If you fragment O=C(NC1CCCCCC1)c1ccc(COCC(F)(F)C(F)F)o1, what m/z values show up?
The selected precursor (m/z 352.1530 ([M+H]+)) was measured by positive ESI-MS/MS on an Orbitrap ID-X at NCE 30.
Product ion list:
Strong | 124.0389 [C6H6NO2+] 256.0590 [C9H10F4NO3+]
Medium | 55.0539 [C4H7+] 97.1008 [C7H13+] 352.1535 [C16H22F4NO3+]
Weak | 239.0323 [C9H7F4O3+]
